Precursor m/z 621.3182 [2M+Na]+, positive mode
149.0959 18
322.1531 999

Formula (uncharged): C17H21N3O2
Deduce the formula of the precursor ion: C34H42N6NaO4+
Major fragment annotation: 322.1531 C17H21N3NaO2+
Sum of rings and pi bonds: 9
What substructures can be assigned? amide; phenol; benzene ring; piperidine; pyrazole
Can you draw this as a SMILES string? Cc1cnn(C2CCCN(C(=O)Cc3cccc(O)c3)C2)c1
MS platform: Bruker timsTOF Pro 2
Collision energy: stepped 20/40/60 eV
CCS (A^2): 245.7
